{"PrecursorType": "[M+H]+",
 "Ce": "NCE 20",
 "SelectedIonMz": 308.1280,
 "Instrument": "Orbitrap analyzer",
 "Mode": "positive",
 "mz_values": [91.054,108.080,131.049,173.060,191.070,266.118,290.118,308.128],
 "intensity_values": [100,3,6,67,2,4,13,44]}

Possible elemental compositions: C17H19F2NS (+0.3 ppm), C19H17NO3 (-0.4 ppm), C9H15F2N7O3 (+0.9 ppm); 20 CHNOPSFCl formulas within 5 ppm
Based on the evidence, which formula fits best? C19H17NO3
Connectivity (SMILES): C1(C(C)=O)=C(O)C(=O)N(Cc2ccccc2)C1c1ccccc1
Exam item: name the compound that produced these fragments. 4-acetyl-1-benzyl-3-hydroxy-5-phenyl-1,5-dihydro-2H-pyrrol-2-one
